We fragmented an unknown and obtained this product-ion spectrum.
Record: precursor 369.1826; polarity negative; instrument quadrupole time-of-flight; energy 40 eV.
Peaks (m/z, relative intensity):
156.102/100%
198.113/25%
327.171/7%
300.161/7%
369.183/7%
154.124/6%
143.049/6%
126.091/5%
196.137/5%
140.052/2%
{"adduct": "[M-H]-", "formula": "C21H26N2O4", "groups": "carboxylic acid, amide, benzene ring, piperidine", "smiles": "CC(=O)N1C=Cc2ccccc2C1CC(=O)N1CCCC(CCC(=O)O)C1"}
